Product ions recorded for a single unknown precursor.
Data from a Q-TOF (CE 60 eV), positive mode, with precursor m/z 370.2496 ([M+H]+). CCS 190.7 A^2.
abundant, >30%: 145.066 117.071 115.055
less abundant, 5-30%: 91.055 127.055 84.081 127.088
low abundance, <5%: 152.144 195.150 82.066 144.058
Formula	C22H31N3O2
Smiles	CC(c1cc2ccccc2o1)N(C)C(=O)NC1CCN(C2CCCC2)CC1
